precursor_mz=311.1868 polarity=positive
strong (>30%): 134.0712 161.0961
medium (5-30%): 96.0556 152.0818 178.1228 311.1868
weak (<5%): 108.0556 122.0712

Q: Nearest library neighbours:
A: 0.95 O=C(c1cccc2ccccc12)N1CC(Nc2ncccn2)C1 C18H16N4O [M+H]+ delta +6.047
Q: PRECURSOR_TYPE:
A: [M+H]+
Q: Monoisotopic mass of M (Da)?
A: 310.1794
Q: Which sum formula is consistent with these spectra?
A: C18H22N4O
Q: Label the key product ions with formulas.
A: 178.1228 C11H16NO+; 161.0961 C11H13O+; 134.0712 C7H8N3+; 122.0712 C6H8N3+; 96.0556 C4H6N3+
Q: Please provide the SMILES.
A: CC(C)(C)c1ccc(C(=O)N2CC(Nc3ccncn3)C2)cc1
Q: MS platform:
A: Orbitrap ID-X
Q: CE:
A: NCE 30
